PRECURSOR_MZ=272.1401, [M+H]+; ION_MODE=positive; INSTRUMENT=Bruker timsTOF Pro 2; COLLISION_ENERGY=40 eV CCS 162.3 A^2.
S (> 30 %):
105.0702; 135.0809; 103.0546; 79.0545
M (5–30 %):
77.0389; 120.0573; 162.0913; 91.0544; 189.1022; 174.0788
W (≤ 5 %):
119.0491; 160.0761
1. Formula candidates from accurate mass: C8H17N9S (+0.2 ppm), C10H20F3N3S (-0.7 ppm), C15H17N3O2 (+2.8 ppm), C8H14FN9O (+8.4 ppm); 18 CHNOPSFCl formulas within 10 ppm
2. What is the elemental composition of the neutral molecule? C15H17N3O2
3. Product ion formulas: 135.0809 C9H11O+; 105.0702 C8H9+; 103.0546 C8H7+; 79.0545 C6H7+; 77.0389 C6H5+
4. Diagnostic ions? 91.0544 = benzyl/tropylium; 77.0389 = phenyl
5. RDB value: 9
6. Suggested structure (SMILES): CCc1nc(C#N)c(NCCc2ccc(OC)cc2)o1
